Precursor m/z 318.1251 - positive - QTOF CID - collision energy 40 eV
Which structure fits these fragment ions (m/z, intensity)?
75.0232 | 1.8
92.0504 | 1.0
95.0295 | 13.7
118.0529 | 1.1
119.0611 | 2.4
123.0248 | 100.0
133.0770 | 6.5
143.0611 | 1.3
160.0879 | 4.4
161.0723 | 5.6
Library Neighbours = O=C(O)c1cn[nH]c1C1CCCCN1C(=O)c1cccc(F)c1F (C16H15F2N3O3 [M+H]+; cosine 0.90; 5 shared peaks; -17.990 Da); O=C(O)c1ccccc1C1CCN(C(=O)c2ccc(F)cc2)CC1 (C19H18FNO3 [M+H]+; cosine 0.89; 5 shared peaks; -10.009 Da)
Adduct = [M+H]+
Formula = C16H16FN3O3
Smiles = O=C(O)c1cn[nH]c1C1CCCCN1C(=O)c1ccccc1F
